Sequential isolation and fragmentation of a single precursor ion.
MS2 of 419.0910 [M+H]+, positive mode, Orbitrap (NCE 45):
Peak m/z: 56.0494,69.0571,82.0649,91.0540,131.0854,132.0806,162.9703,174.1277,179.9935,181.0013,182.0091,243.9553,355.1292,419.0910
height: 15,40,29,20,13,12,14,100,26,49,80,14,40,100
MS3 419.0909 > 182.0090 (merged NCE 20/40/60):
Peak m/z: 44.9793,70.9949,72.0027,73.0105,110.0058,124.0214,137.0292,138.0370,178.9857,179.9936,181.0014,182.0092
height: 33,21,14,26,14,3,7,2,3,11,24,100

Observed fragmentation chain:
C20H23N2O2S3+ -(C12H15NO2S)-> C8H8NS2+
Neutral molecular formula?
C20H22N2O2S3
In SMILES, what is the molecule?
c1(-c2csc(S(=O)(=O)N3CCC(Cc4ccccc4)CC3)c2)nc(C)cs1
Structure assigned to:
4-BENZYL-1-{[4-(4-METHYL-1,3-THIAZOL-2-YL)THIOPHEN-2-YL]SULFONYL}PIPERIDINE
